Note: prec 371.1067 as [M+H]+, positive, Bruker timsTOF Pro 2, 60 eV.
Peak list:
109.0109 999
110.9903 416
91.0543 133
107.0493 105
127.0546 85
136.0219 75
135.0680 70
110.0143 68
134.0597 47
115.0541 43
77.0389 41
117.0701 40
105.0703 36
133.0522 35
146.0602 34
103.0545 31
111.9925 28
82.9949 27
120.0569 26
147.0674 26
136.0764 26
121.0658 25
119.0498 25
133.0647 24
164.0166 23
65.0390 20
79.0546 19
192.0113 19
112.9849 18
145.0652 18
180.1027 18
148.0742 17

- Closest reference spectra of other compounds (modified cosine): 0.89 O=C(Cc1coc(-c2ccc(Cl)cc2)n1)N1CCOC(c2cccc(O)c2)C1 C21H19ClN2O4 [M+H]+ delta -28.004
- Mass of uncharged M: 370.0987
- Formula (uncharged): C19H18N2O4S
- Double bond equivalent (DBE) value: 12
- Enter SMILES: O=C(Cc1coc(-c2cccs2)n1)N1CCOC(c2cccc(O)c2)C1
